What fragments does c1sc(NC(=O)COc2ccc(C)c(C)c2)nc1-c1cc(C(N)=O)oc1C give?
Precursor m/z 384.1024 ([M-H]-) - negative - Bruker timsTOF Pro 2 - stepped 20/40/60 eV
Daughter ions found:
ProductMz | rel. int. (%) | label
--- | --- | ---
384.103 | 100 | C19H18N3O4S-
326.098 | 12 | C17H16N3O2S-
223.020 | 7 | 
222.033 | 6 | C9H8N3O2S-
221.027 | 10 | 
203.083 | 7 | 
177.013 | 3 | C8H5N2OS-
151.033 | 5 | C7H7N2S-
150.026 | 9 | C7H6N2S-
145.077 | 5 | 
136.022 | 3 | C7H6NS-
121.066 | 35 | C8H9O-
Collision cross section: 204.0
